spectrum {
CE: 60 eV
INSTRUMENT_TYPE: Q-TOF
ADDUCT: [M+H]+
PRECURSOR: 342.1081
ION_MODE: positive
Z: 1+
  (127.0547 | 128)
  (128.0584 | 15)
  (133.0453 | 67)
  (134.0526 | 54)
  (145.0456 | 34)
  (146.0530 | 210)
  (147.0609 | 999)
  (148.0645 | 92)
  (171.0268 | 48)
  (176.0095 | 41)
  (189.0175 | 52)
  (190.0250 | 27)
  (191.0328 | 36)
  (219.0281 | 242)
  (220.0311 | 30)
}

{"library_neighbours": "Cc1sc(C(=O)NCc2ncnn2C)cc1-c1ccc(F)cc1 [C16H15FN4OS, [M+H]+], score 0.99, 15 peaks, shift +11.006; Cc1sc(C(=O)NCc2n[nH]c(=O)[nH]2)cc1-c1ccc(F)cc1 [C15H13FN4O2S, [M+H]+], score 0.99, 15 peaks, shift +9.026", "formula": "C18H16FN3OS", "precursor_ion": "C18H17FN3OS+", "smiles": "c1(-c2ccc(F)cc2)cc(C(=O)N(C)Cc2cnccn2)sc1C"}
